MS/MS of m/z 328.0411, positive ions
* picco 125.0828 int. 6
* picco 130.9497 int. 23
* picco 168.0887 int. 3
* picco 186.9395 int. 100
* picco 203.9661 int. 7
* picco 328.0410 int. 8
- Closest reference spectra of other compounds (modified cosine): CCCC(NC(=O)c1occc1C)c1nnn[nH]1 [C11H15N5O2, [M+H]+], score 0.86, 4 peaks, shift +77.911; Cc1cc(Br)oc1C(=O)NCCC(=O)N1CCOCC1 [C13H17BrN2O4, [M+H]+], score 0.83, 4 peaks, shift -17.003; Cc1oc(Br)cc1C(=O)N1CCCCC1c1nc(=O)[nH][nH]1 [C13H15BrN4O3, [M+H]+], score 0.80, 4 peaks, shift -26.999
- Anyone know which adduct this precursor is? [M+H]+
- Which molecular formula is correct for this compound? C11H14BrN5O2
- Structure, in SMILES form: c1(Br)cc(C)c(C(=O)NC(CCC)c2nnn[nH]2)o1
- Instrument: Bruker timsTOF Pro 2
- CE: stepped 20/40/60 eV
- Collision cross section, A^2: 166.8
